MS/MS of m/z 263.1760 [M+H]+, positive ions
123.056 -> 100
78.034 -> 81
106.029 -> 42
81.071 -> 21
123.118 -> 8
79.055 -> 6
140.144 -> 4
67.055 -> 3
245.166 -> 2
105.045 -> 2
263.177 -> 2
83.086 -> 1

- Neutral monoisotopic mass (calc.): 262.1681
- Give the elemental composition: C15H22N2O2
- Determine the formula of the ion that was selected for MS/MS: C15H23N2O2+
- Assign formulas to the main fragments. 140.144 C9H18N+, 123.118 C9H15+, 123.056 C6H7N2O+, 106.029 C6H4NO+, 81.071 C6H9+, 79.055 C6H7+, 78.034 C5H4N+
- SMILES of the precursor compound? CC(CO)(NC(=O)c1ccccn1)C1CCCCC1
- What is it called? N-(2-cyclohexyl-1-hydroxypropan-2-yl)pyridine-2-carboxamide
- Instrument: Bruker timsTOF Pro 2
- Collision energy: stepped 20/40/60 eV
- CCS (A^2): 161.6
